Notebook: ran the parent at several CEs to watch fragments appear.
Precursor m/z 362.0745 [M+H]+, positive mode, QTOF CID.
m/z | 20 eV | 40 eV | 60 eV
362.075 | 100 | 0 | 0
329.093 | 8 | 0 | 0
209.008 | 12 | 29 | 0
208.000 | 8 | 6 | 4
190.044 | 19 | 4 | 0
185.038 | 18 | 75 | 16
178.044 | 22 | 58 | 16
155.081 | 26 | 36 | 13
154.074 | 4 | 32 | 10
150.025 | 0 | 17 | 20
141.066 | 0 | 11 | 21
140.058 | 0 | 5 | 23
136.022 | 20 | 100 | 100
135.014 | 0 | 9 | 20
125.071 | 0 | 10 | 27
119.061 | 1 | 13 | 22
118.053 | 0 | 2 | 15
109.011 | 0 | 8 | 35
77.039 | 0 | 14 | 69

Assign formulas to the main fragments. 178.044 C8H8N3S+, 155.081 C7H11N2O2+, 141.066 C6H9N2O2+, 125.071 C6H9N2O+, 77.039 C6H5+
Empirical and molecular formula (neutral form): C15H15N5O2S2
Proposed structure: Cn1c(CSc2nnc(Nc3ccccc3)s2)cc(=O)n(C)c1=O
